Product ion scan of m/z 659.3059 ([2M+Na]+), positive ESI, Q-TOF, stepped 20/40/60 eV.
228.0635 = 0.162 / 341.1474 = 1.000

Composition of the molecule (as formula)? C17H22N2O4
Which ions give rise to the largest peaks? 341.1474 C17H22N2NaO4+; 228.0635 C11H11NNaO3+
Resolved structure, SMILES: C(CC(C)C)(NC(=O)C(C)N1Cc2ccccc2C1=O)C(=O)O
